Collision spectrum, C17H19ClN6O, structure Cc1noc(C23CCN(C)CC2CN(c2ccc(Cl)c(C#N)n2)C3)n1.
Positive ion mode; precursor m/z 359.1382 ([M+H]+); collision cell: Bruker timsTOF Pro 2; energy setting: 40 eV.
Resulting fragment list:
91.055 55% (C7H7+)
108.081 56% (C7H10N+)
120.081 53% (C8H10N+)
121.087 36%
151.087 42% (C8H11N2O+)
166.017 64% (C7H5ClN3+)
180.032 44% (C8H7ClN3+)
230.049 100% (C12H9ClN3+)
232.054 64%
242.048 33% (C13H9ClN3+)
273.090 39% (C14H14ClN4+)
359.136 63% (C17H20ClN6O+)
Collision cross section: 180.9
